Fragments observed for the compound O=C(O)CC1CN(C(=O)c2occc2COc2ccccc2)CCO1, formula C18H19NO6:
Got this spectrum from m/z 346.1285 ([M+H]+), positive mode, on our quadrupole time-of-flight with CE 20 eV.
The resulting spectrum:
+++ (30-100%): 252.0871 [C12H14NO5+]. ++ (5-30%): 109.0282 [C6H5O2+], 128.0705 [C6H10NO2+], 146.0811 [C6H12NO3+], 198.0558 [C12H8NO2+], 201.0553 [C12H9O3+], 281.1281, 346.1282 [C18H20NO6+].
Ion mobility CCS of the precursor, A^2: 180.8
